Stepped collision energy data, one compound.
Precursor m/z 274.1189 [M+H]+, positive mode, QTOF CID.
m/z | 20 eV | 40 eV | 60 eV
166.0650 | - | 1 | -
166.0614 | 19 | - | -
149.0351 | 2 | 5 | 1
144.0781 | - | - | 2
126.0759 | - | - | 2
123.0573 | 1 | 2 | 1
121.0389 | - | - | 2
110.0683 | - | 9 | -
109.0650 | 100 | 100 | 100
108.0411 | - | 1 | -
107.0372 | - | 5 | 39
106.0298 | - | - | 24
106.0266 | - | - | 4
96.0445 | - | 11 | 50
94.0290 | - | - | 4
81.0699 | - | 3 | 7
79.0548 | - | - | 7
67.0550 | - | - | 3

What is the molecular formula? C14H15N3O3. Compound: N-[(2,5-dimethylfuran-3-yl)methyl]-5-(2-methylfuran-3-yl)-1,3,4-oxadiazol-2-amine. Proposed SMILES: Cc1cc(CNc2nnc(-c3ccoc3C)o2)c(C)o1.
